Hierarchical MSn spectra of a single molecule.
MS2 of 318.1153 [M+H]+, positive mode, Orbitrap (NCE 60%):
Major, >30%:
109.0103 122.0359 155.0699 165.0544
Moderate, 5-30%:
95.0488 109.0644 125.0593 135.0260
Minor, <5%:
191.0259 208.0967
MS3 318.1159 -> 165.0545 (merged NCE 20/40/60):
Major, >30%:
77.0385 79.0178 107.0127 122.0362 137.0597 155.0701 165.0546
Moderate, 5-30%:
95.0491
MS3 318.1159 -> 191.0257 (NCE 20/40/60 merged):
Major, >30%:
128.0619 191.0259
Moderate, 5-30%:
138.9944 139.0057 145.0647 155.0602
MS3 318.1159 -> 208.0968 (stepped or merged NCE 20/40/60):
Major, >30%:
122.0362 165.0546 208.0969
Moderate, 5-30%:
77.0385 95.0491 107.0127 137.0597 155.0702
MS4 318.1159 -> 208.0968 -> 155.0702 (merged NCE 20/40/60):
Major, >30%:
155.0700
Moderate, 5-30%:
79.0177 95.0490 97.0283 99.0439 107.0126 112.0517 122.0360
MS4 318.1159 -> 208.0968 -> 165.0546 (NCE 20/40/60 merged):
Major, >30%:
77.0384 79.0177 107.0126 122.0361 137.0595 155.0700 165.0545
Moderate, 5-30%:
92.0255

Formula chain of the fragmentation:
C17H20NO3S+ -(C8H11NS)-> C9H9O3+
C17H20NO3S+ -(C6H6S)-> C11H14NO3+ -(C3H3N)-> C8H11O3+
C17H20NO3S+ -(C6H6S)-> C11H14NO3+ -(C2H5N)-> C9H9O3+
Which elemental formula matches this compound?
C17H19NO3S
Assigned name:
3,5-dimethoxy-N-[2-(phenylsulfanyl)ethyl]benzamide
Structure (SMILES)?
COc1cc(OC)cc(C(=O)NCCSc2ccccc2)c1
